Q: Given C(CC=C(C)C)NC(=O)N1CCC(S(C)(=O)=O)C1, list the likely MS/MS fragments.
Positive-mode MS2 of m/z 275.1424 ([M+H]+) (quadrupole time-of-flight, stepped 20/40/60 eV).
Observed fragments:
#Mass	relative abundance	ion
150.0594	999	C5H12NO2S+
275.1432	455	C12H23N2O3S+
176.0385	276	C6H10NO3S+
193.0647	84	C6H13N2O3S+
205.0648	49	C7H13N2O3S+
70.0667	34	C4H8N+
121.0329	25	C4H9O2S+
133.0330	25	C5H9O2S+
126.0924	24	C7H12NO+
CCS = 158.2
